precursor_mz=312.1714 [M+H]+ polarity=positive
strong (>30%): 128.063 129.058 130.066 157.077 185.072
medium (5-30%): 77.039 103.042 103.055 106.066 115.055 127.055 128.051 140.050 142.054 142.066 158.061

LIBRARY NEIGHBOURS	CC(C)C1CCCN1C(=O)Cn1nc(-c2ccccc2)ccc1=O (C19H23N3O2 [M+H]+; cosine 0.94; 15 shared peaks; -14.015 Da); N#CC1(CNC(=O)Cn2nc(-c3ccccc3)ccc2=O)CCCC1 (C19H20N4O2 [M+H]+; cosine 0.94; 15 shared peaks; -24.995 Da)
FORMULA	C18H21N3O2
PRECURSOR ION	C18H22N3O2+
GROUPS	amide; benzene ring
SMILES	O=C(Cn1nc(-c2ccccc2)ccc1=O)NCC1CCCC1
INSTRUMENT	Bruker timsTOF Pro 2
COLLISION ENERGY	60 eV
CCS	180.5
